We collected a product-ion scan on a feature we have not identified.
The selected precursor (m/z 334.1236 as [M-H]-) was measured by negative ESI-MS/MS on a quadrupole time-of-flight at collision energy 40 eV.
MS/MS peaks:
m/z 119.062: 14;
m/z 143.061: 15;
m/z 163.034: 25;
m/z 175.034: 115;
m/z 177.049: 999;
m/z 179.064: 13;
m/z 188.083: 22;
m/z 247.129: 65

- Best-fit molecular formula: C16H21N3O3S
- Structure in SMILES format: CCCC(C)(NC(=O)c1sc2nc(C)nc(C)c2c1C)C(=O)O
